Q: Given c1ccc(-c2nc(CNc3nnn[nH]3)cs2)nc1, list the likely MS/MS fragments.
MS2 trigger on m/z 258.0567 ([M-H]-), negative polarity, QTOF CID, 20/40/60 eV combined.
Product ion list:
215.040; 100
258.058; 47 C10H8N7S-
186.014; 13
161.018; 11 C8H5N2S-
137.019; 9
